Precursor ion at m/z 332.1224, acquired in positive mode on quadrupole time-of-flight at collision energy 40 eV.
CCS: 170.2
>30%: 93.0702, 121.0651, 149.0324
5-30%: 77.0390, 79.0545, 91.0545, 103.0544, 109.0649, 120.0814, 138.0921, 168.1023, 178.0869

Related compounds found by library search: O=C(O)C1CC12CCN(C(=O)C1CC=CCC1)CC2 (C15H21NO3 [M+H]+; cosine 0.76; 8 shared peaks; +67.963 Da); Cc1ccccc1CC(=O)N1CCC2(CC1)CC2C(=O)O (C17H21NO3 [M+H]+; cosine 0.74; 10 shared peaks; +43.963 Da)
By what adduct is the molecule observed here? [M+H]+
Neutral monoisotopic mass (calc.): 331.1144
Which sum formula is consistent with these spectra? C14H16F3N3O3
Molecular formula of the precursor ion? C14H17F3N3O3+
Which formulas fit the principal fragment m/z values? 149.0324 C5H4F3N2+, 121.0651 C8H9O+, 93.0702 C7H9+
Groups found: carboxylic acid, amide, piperidine, pyrazole, trifluoromethyl
Structure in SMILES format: O=C(O)C1CC12CCN(C(=O)Cn1ccc(C(F)(F)F)n1)CC2
